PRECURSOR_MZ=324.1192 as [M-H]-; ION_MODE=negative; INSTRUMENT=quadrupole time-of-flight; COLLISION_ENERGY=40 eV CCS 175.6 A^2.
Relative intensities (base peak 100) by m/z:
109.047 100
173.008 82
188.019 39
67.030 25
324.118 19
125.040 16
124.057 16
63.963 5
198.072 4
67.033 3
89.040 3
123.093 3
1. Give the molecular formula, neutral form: C15H20FN3O2S
2. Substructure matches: sulfonamide, benzene ring, imidazole, aryl fluoride
3. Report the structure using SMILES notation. C(NS(=O)(=O)c1cc(C)cc(F)c1)c1nccn1CC(C)C
